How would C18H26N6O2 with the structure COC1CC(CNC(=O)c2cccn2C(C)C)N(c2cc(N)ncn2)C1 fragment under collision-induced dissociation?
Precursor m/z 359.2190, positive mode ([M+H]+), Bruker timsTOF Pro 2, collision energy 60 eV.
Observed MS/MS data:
- minor (<5%): 96.0446 [C5H6NO+], 123.0669 [C5H7N4+], 131.0610 [C8H7N2+], 148.0875 [C8H10N3+], 175.0987 [C9H11N4+], 180.1131 [C9H14N3O+], 207.1238 [C10H15N4O+]
- moderate (5-30%): 66.0339 [C4H4N+], 135.0669 [C6H7N4+], 136.0757 [C8H10NO+]
- major (>30%): 94.0292 [C5H4NO+]
CCS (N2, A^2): 191.9
